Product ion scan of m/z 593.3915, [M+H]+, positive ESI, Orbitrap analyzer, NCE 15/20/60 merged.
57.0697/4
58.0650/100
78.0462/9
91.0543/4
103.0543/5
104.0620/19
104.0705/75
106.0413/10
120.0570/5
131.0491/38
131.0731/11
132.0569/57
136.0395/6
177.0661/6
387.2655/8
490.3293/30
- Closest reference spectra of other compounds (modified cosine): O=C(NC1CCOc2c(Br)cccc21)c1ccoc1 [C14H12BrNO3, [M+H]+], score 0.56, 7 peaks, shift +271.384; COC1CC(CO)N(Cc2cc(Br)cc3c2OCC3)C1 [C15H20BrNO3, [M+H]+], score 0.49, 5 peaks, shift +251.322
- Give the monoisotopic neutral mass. 592.3836
- Possible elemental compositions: C28H52F3N6O2P (+0.1 ppm), C31H52N4O7 (+1.1 ppm), C25H53FN10OS2 (+2.2 ppm), C32H50F6N2O (+2.5 ppm); 98 CHNOPSFCl formulas within 5 ppm
- Composition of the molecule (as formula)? C31H52N4O7
- Are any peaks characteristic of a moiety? 91.0543 = benzyl/tropylium; 58.0650 = dimethyliminium; 57.0697 = butyl cation
- Structure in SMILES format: CCCCCCCCCCCCCC(=O)NC(COC(=O)CN(C)C)C(OC(=O)CN(C)C)c1ccc([N+](=O)[O-])cc1
